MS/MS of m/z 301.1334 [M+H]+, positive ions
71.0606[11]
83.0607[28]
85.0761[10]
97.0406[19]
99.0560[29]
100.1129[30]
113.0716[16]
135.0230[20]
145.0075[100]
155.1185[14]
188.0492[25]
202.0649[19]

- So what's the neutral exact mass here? 300.1256
- Give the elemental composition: C12H20N4O3S
- Give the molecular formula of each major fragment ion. 145.0075 C4H5N2O2S+; 100.1129 C6H14N+; 99.0560 C4H7N2O+
- Proposed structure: CC(C)CN1CCN(S(=O)(=O)c2ccnn2C)CC1=O
- MS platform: Bruker timsTOF Pro 2
- CE: 40 eV
- CCS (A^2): 166.2
